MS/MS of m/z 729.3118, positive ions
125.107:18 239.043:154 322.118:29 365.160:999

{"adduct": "[2M+H]+", "formula": "C18H19F3N4O", "smiles": "FC(F)(F)c1ccnn1-c1cccc(C(=O)N2CCN3CCCC3C2)c1", "name": "1-(3-{octahydropyrrolo[1,2-a]pyrazine-2-carbonyl}phenyl)-5-(trifluoromethyl)-1H-pyrazole", "instrument": "Bruker timsTOF Pro 2", "collision_energy": "20/40/60 eV combined", "ccs": "256.7"}
